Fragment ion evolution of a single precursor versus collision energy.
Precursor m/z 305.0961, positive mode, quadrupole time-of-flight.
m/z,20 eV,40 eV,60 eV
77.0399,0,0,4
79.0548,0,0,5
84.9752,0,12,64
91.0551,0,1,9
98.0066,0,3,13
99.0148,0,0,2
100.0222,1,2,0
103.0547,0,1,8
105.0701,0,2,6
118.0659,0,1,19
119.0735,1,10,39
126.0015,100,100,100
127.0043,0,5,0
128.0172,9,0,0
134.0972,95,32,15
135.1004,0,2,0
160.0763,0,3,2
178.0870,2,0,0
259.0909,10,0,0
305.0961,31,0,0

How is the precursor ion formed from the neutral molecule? [M+H]+. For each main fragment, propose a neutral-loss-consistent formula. 134.0972 C9H12N+, 126.0015 C5H4NOS+, 119.0735 C8H9N+, 118.0659 C8H8N+, 98.0066 C4H4NS+. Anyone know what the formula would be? C15H16N2O3S. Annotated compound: 2-[N-methyl-1-(3-methyl-1,2-thiazol-4-yl)formamido]-3-phenylpropanoic acid. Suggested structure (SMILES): c1cccc(CC(C(=O)O)N(C)C(=O)c2csnc2C)c1.
